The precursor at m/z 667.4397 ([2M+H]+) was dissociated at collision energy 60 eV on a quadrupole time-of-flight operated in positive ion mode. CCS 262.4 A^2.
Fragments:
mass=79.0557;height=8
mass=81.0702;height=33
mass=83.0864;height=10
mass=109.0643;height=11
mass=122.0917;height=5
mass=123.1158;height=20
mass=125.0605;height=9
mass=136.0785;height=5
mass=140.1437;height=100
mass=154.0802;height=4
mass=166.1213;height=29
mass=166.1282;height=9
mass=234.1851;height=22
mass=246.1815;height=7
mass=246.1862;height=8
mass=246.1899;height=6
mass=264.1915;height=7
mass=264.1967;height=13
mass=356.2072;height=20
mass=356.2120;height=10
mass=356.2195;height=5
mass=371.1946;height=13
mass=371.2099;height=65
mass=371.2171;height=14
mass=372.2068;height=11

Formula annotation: C17H27N5O2. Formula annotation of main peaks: 166.1213 C10H16NO+; 140.1437 C9H18N+; 81.0702 C6H9+. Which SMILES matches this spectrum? C1CC(CC(=O)NC2CC2C2CCCCC2)(n2cnnn2)CCO1.
